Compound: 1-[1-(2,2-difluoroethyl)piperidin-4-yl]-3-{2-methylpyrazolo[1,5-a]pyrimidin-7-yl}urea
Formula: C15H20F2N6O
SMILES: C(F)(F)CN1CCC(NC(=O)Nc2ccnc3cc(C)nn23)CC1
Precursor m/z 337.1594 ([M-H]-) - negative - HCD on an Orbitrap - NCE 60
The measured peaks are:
147.0680 [100.0] C7H7N4-; 106.0413 [4.9]; 104.0382 [2.5]; 96.0569 [14.7]; 52.0191 [2.8] C3H2N-; 50.0035 [14.2] C3N-
